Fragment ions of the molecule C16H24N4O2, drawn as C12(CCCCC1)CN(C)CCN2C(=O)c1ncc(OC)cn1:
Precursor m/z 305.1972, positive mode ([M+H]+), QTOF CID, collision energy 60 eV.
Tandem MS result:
(82.030,91)
(93.033,43)
(95.087,23)
(109.040,702)
(121.028,47)
(127.051,44)
(136.051,999)
(137.035,63)
(180.077,32)
